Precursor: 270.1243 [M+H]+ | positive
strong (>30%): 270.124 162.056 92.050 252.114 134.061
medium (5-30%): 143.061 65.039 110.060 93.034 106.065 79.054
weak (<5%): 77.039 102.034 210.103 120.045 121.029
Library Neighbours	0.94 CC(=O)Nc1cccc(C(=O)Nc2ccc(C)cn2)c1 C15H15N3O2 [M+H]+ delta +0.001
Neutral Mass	269.1164
Candidate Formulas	C12H16FN3O3 (-2.0 ppm), C15H15N3O2 (+2.2 ppm), C10H16ClN7 (+5.4 ppm), C7H20ClN7S (-7.1 ppm); 18 CHNOPSFCl formulas within 10 ppm
Formula	C15H15N3O2
Neutral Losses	H2O (water) to 252.114
Smiles	CC(=O)Nc1cccc(C(=O)Nc2ncccc2C)c1
Instrument	Bruker timsTOF Pro 2
Collision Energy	20/40/60 eV combined
Ccs	160.0
